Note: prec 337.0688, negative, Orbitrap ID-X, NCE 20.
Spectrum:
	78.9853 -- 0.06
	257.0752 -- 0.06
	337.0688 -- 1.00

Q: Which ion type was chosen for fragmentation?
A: [M-H]-
Q: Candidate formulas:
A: C15H18N2O3S2 (+0.6 ppm), C20H12F2O3 (+1.9 ppm), C10H13F3N6O2S (-3.6 ppm), C10H18F4N2O2S2 (+4.4 ppm); 56 CHNOPSFCl formulas within 5 ppm
Q: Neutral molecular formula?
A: C15H18N2O3S2
Q: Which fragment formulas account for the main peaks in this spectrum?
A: 257.0752 C14H13N2OS-, 78.9853 CH3O2S-
Q: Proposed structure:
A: Cc1ccc(-c2c[nH]cc2C(=O)N2CCC(S(C)(=O)=O)C2)s1
